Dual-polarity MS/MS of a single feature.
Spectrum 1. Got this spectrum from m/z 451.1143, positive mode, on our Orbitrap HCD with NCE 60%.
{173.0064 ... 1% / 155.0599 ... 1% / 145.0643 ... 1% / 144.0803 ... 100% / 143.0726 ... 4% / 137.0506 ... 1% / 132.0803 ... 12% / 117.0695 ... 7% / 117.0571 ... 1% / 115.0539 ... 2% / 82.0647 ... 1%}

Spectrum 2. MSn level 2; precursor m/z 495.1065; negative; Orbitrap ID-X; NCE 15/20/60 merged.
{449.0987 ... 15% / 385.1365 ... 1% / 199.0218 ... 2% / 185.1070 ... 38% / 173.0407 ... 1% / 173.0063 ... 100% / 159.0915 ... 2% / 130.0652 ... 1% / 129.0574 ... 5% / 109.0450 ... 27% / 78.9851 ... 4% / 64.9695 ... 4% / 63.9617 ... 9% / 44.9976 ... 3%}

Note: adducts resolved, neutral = 450.1070 from 451.1143 as [M+H]+, 450.1083 from 495.1065 as [M+HCOO]-.
Elemental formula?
C21H23FN2O4S2
Inferred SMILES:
Cc1cc(S(=O)(=O)C2CS(=O)(=O)CC2NCCc2c[nH]c3ccccc23)ccc1F
